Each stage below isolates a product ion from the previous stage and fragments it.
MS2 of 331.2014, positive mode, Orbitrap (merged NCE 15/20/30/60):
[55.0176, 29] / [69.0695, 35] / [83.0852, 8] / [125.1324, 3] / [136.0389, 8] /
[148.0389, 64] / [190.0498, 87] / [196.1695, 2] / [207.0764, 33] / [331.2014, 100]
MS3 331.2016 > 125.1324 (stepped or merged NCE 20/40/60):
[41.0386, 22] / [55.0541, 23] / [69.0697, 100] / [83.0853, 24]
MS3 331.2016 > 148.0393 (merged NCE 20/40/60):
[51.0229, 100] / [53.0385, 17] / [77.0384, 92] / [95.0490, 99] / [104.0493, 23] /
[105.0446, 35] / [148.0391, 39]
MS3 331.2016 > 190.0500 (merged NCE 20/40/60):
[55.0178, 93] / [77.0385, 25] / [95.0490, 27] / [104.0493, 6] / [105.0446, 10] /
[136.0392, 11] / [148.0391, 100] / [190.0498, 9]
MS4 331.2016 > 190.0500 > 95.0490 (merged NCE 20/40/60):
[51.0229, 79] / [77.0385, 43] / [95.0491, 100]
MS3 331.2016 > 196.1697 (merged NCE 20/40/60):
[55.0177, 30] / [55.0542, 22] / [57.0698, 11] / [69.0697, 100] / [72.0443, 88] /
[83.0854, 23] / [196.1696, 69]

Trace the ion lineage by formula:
C19H27N2O3+ -(C10H10N2O3)-> C9H17+
C19H27N2O3+ -(C11H21NO)-> C8H6NO2+
C19H27N2O3+ -(C9H19N)-> C10H8NO3+ -(C4HNO2)-> C6H7O+
C19H27N2O3+ -(C7H5NO2)-> C12H22NO+
adduct	[M+H]+
formula	C19H26N2O3
smiles	CC1CC(NC(=O)CCn2c(=O)oc3ccccc32)CC(C)(C)C1
